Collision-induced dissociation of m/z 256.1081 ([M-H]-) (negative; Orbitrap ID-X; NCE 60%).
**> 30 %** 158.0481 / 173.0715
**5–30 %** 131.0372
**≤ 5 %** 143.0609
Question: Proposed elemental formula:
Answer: C14H15N3O2
Question: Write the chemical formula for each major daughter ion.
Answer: 173.0715 C10H9N2O-, 158.0481 C9H6N2O-
Question: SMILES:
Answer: n1(C)c(=O)ccc2ccc(NC(=O)NC3CC3)cc21
